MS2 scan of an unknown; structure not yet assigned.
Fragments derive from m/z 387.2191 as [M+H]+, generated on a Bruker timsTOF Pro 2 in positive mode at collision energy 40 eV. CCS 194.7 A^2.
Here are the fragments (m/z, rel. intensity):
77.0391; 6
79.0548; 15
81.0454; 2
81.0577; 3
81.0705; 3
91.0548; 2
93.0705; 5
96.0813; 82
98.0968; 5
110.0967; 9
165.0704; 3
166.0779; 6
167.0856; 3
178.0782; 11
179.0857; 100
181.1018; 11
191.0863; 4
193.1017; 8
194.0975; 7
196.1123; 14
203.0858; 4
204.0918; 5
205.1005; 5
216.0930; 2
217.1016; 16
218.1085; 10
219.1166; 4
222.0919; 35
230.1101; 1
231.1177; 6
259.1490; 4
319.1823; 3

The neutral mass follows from [M+H]+ as 387.2191 - 1.0073 = 386.2118 Da.
67 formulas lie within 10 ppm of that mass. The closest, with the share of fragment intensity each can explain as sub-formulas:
C21H27FN4O2 0.0 ppm, 91%
C24H26N4O +3.0 ppm, 99%
C14H24F2N10O +4.0 ppm, 95%
The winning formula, C24H26N4O, shows a +3.0 ppm deviation and RDBE 14.
Can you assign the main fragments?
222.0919 C15H12NO+, loss of C9H15N3
196.1123 C14H14N+, loss of C10H13N3O
181.1018 C14H13+, loss of C10H14N4O
179.0857 C14H11+, loss of C10H16N4O
178.0782 C14H10+, loss of C10H17N4O
96.0813 C6H10N+, loss of C18H17N3O
79.0548 C6H7+, loss of C18H20N4O
Substructures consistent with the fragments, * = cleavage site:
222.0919 *Cc1ccc(-c2ccccc2CNC(*)=O)cc1
196.1123 *Cc1ccc(-c2ccccc2CN*)cc1
181.1018 *Cc1ccc(-c2ccccc2C*)cc1
179.0857 *Cc1ccc(-c2ccccc2C*)cc1
With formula C24H26N4O, the structure that explains the spectrum is O=C(NCc1ccccc1-c1ccc(Cn2ccnc2)cc1)NC12CCCC1C2.
